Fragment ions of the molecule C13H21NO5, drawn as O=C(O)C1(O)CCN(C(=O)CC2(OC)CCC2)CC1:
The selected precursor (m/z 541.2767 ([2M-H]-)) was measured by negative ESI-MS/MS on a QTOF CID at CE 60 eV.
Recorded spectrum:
110.0612 10 C6H8NO-
142.0877 34 C7H12NO2-
144.0668 80 C6H10NO3-
192.1035 2 C11H14NO2-
238.1086 16 C12H16NO4-
270.1346 100 C13H20NO5-
Collision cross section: 238.8
